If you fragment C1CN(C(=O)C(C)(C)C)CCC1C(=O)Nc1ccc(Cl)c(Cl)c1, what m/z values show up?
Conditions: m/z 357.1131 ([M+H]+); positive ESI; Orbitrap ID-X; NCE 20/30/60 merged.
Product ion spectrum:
57.0696:100 | 84.0804:5 | 112.0754:9 | 196.1333:5 | 255.0452:5 | 271.0403:3 | 273.0560:10 | 357.1133:31
